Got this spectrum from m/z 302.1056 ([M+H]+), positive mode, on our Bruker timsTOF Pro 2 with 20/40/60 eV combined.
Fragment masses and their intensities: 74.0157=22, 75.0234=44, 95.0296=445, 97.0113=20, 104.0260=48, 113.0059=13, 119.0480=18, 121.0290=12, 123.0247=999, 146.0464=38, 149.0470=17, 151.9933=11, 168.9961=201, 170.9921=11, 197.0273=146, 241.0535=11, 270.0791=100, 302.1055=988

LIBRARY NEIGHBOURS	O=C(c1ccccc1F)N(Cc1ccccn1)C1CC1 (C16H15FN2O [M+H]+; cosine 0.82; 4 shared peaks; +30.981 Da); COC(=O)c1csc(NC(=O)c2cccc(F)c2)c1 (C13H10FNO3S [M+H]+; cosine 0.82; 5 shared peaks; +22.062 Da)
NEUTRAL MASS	301.0975
FORMULA	C14H12FN5O2
SMILES	COCc1ncc(-c2noc(-c3ccc(F)cc3)n2)c(N)n1
